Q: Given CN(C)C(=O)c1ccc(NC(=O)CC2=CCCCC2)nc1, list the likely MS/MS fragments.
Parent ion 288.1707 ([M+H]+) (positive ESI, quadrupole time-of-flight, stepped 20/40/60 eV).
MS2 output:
m/e	Abundance	label
78.034	4	C5H4N+
95.086	10	C7H11+
106.029	5	C6H4NO+
123.056	18	C6H7N2O+
123.081	6	C8H11O+
149.035	18	C7H5N2O2+
149.072	4	C8H9N2O+
166.098	48	C8H12N3O+
192.078	100	C9H10N3O2+
288.171	55	C16H22N3O2+
Ion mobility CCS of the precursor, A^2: 175.9
